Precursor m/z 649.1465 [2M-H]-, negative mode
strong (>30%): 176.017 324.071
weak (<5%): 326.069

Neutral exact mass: 325.0773
Give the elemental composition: C18H15NO3S
Annotate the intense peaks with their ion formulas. 324.071 C18H14NO3S-; 176.017 C9H6NOS-
Inferred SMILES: O=C(NCC(C(=O)O)c1ccccc1)c1ccc2sccc2c1
Which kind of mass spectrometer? Bruker timsTOF Pro 2
Collision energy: stepped 20/40/60 eV
Collision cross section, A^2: 245.2
